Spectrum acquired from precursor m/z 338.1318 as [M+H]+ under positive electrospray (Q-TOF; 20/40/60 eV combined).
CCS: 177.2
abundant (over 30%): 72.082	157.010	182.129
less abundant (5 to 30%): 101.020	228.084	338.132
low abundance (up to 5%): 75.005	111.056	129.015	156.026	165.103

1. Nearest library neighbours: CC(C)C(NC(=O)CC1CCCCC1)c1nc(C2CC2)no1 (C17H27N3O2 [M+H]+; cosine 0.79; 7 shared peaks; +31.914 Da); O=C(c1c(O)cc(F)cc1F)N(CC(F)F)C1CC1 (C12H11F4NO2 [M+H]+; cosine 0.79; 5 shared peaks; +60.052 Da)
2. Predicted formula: C16H17F2N3O3
3. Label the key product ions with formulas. 182.129 C9H16N3O+; 157.010 C7H3F2O2+; 72.082 C4H10N+
4. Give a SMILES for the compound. CC(C)C(NC(=O)c1c(O)cc(F)cc1F)c1nc(C2CC2)no1
